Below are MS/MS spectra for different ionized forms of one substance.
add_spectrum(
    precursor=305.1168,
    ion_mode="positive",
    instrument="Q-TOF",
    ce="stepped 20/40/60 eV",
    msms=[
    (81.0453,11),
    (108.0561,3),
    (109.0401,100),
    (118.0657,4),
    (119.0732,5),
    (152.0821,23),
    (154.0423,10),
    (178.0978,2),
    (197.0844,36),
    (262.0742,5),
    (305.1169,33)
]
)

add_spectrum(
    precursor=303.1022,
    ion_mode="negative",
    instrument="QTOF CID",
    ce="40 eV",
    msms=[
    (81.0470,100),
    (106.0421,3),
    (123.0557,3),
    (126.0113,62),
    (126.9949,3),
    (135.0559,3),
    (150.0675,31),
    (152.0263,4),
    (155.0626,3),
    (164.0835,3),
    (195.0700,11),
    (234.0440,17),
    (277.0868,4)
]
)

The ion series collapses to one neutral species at 304.1095 from 305.1168 as [M+H]+, 304.1095 from 303.1022 as [M-H]-.
Proposed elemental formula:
C15H17ClN4O
Annotated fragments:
from the [M+H]+ precursor, 197.0844 C10H14ClN2+, 154.0423 C8H9ClN+, 152.0821 C7H10N3O+, 109.0401 C5H5N2O+, 81.0453 C4H5N2+
Which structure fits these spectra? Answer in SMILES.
Cc1nc(C(=O)N2CCN(c3ccc(Cl)cc3)CC2)c[nH]1
